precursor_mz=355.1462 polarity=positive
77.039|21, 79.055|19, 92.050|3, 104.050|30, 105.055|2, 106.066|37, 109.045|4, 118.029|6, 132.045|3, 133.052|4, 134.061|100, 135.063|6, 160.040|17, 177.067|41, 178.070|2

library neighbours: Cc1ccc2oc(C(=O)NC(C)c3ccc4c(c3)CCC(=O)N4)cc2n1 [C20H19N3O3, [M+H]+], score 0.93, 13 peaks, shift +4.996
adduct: [M+H]+
formula: C20H19FN2O3
fragments: 133.052 C8H7NO+, 118.029 C7H4NO+, 109.045 C7H6F+, 106.066 C7H8N+, 104.050 C7H6N+
diagnostic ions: 109.045 = fluorobenzyl
smiles: Cc1ccc2oc(C(=O)NC3(c4cccc(F)c4)CCOCC3)cc2n1
name: N-[4-(3-fluorophenyl)oxan-4-yl]-5-methylfuro[3,2-b]pyridine-2-carboxamide
instrument: Bruker timsTOF Pro 2
collision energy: 60 eV
ccs: 193.4
